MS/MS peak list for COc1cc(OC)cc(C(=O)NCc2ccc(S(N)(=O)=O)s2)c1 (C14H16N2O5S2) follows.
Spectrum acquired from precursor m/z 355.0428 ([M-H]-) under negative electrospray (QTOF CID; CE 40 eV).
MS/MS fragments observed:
77.9661	999	NO2S-
161.9684	433	C4H4NO2S2-
79.9825	181	H2NO2S-
180.0659	168	C9H10NO3-
92.9816	81	C5HS-
166.0529	75
188.9812	56	C5H5N2O2S2-
188.9777	45
Ion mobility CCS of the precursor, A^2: 185.8
